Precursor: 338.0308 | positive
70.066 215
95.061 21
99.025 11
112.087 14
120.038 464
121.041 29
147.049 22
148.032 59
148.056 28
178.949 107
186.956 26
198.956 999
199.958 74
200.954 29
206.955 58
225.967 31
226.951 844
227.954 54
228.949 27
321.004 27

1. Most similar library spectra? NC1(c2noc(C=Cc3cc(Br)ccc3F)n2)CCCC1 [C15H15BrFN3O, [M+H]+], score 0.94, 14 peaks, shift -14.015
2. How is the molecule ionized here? [M+H]+
3. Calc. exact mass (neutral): 337.0226
4. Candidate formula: C14H13BrFN3O
5. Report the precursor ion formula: C14H14BrFN3O+
6. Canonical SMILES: NC1(c2noc(C=Cc3cc(Br)ccc3F)n2)CCC1
7. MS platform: Bruker timsTOF Pro 2
8. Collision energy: 40 eV
9. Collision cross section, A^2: 182.8
